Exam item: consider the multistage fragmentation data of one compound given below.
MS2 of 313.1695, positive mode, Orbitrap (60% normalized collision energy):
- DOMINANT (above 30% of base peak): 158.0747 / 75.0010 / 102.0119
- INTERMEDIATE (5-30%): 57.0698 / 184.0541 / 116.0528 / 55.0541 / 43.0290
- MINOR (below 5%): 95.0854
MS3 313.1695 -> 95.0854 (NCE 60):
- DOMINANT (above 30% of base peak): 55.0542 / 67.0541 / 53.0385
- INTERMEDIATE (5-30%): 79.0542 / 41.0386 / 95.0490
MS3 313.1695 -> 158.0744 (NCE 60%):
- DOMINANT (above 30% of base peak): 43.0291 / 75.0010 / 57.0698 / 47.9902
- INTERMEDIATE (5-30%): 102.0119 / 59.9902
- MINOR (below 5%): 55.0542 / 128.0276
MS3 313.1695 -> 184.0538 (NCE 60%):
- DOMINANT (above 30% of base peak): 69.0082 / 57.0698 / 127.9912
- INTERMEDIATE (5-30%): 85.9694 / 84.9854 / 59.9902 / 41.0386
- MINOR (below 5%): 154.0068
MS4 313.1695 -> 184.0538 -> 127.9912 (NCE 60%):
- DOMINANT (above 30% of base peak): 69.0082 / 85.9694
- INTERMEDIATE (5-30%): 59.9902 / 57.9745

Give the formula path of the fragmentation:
C14H25N4O2S+ -(C7H14N4O2S)-> C7H11+
C14H25N4O2S+ -(C8H13NO2)-> C6H12N3S+
C14H25N4O2S+ -(C7H15NO)-> C7H10N3OS+ -(C4H8)-> C3H2N3OS+
{"adduct": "[M+H]+", "formula": "C14H24N4O2S", "smiles": "CC1(C)CC(NC(=O)Nc2nnc(C(C)(C)C)s2)CCO1"}
